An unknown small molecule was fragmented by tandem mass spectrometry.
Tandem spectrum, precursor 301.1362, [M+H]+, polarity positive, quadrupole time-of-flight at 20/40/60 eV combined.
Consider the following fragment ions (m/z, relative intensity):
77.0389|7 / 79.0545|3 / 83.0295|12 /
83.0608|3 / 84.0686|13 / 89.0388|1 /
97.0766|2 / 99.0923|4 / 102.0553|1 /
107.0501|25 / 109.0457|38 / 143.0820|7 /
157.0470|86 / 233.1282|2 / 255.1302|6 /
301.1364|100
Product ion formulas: 157.0470 C8H7F2O+; 84.0686 C4H8N2+; 77.0389 C6H5+. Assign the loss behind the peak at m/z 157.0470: C6H12N2O2. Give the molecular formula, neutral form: C14H18F2N2O3. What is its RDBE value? 6. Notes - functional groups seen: carboxylic acid; tertiary amine; benzene ring; piperazine. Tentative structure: O=C(O)CN1CCN(Cc2cccc(OC(F)F)c2)CC1. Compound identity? 2-(4-{[3-(difluoromethoxy)phenyl]methyl}piperazin-1-yl)acetic acid.
